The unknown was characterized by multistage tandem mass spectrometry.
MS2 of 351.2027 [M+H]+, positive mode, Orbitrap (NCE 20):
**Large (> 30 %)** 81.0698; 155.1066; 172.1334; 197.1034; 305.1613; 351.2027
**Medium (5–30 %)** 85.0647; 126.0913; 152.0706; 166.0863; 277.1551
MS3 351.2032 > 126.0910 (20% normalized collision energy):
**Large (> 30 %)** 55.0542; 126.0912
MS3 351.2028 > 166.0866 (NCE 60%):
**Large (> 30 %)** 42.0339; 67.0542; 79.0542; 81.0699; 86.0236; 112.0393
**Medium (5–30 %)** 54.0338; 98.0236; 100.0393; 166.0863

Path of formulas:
C17H27N4O4+ -(C10H15N3O3)-> C7H12NO+
C17H27N4O4+ -(C8H15N3O2)-> C9H12NO2+
formula: C17H26N4O4
smiles: CCOC(=O)C1CCC(NC(=O)c2cn(C3CCOCC3)nn2)CC1
